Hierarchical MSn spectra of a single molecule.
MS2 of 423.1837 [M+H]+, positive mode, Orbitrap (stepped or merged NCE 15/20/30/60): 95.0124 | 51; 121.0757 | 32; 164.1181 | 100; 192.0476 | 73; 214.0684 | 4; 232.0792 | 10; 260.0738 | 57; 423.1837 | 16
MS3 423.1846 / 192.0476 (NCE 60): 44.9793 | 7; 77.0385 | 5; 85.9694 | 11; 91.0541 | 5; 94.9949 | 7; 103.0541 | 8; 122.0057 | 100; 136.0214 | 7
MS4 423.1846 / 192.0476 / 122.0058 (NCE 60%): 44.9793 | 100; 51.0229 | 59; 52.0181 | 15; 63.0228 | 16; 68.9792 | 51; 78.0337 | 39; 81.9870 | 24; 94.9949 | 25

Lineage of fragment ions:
C23H27N4O2S+, minus C13H17N3O gives C10H10NOS+
Question: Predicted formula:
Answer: C23H26N4O2S
Question: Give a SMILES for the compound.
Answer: O=C(Nc1sc2c(c1CN1CCN(c3ccccn3)CC1)CCCC2)c1ccco1
